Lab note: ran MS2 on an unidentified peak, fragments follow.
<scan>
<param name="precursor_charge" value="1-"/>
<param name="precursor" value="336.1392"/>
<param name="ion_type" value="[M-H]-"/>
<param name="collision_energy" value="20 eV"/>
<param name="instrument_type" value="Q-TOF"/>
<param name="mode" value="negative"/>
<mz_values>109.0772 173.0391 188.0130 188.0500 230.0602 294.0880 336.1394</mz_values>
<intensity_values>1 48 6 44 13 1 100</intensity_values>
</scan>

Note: [M-H]- assumed; M = 336.1392 + 1.0073 = 337.1465 Da.
Of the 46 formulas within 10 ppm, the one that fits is C16H23N3O3S (+1.4 ppm, RDBE 7).
Breaking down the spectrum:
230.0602 C8H12N3O3S-, loss of C8H10
188.0500 C6H10N3O2S-, loss of C10H12O
188.0130 C5H6N3O3S-, loss of C11H16
173.0391 C6H9N2O2S-, loss of C10H13NO
Best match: CC(c1ccccc1)C(CO)NS(=O)(=O)c1cn(C(C)C)cn1 [C16H23N3O3S]
